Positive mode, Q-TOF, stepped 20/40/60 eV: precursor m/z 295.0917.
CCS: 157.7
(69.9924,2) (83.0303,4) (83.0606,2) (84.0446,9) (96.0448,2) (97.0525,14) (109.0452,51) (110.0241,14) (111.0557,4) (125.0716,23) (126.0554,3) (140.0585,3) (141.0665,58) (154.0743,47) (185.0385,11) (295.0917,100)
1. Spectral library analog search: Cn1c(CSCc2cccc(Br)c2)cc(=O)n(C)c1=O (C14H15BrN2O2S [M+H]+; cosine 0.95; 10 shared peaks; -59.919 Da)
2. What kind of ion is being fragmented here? [M+H]+
3. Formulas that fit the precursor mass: C14H15FN2O2S (+2.0 ppm), C9H10F4N6O (-2.7 ppm), C13H20ClFO2S (-4.2 ppm), C11H13F3N2O4 (+5.7 ppm), C7H15F4N4O2P (-8.3 ppm); 47 CHNOPSFCl formulas within 10 ppm
4. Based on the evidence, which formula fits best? C14H15FN2O2S
5. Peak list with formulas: 154.0743 C7H10N2O2+; 141.0665 C6H9N2O2+; 109.0452 C7H6F+
6. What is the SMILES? Cn1c(CSCc2cccc(F)c2)cc(=O)n(C)c1=O
